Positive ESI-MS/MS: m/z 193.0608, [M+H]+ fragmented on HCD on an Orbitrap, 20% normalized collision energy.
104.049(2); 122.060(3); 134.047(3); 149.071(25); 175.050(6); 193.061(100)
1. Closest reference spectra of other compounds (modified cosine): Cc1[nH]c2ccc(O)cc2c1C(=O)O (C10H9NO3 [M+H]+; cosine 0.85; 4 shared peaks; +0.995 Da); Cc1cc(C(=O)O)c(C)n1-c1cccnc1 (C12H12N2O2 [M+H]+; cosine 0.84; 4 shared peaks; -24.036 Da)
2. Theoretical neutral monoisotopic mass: 192.0535
3. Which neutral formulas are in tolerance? C9H8N2O3 (+0.2 ppm), C7H10F2N2S (+1.3 ppm)
4. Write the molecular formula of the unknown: C9H8N2O3
5. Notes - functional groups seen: carboxylic acid, phenol, benzene ring, pyrazole
6. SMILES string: Cn1ncc2cc(C(=O)O)cc(O)c21
